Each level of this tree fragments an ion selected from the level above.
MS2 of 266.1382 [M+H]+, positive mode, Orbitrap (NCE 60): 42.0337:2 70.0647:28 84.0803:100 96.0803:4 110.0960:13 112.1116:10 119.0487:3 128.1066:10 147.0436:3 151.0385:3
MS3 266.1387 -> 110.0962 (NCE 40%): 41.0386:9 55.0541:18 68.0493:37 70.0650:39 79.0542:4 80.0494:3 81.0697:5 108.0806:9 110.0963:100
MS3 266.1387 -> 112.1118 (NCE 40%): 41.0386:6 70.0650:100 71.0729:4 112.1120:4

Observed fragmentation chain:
C14H20NO4+ -(C7H8O4)-> C7H12N+
C14H20NO4+ -(C7H6O4)-> C7H14N+
Question: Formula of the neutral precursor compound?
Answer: C14H19NO4
Question: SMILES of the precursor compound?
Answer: OC(COc1ccc2c(c1)OCO2)CN1CCCC1
